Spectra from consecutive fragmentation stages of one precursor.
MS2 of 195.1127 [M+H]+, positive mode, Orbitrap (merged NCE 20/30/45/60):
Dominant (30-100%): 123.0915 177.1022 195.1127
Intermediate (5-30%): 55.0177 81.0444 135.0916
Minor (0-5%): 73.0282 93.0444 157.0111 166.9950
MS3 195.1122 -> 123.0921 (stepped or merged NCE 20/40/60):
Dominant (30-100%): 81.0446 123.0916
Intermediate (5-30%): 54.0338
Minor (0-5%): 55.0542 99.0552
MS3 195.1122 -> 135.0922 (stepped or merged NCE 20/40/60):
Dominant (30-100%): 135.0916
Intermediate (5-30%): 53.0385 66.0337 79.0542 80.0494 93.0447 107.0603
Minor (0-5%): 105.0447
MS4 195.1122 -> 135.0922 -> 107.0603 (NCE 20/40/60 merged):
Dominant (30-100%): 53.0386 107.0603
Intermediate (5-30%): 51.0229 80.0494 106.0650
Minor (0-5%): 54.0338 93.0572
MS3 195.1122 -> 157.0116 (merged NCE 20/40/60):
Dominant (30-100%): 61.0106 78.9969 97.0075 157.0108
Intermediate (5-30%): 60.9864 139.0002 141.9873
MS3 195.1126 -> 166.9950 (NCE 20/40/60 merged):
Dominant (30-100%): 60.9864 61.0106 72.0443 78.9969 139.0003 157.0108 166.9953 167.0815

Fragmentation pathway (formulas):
C10H15N2O2+ -(C3H4O2)-> C7H11N2+
C10H15N2O2+ -(C2H4O2)-> C8H11N2+ -(C2H4)-> C6H7N2+
Formula: C10H14N2O2
Smiles: C(CC(=O)O)n1ncc2c1CCCC2
